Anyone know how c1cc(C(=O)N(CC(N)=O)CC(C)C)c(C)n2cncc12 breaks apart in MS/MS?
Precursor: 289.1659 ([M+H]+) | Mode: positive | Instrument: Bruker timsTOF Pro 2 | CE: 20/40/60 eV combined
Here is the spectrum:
289.1670:100 <C15H21N4O2+>
159.0562:34 <C9H7N2O+>
131.0611:28 <C8H7N2+>
106.0655:3
104.0502:14
77.0391:5
CCS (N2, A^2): 171.1
